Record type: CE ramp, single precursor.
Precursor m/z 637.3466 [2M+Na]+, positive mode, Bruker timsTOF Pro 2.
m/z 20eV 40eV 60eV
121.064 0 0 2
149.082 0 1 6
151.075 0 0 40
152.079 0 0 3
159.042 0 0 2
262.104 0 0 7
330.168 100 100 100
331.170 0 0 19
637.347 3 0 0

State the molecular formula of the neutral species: C17H25NO4
Report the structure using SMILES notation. c1(OC)cc(OC)ccc1CN(C(=O)COC)C(C)C1CC1
Which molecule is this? N-(1-cyclopropylethyl)-N-[(2,4-dimethoxyphenyl)methyl]-2-methoxyacetamide
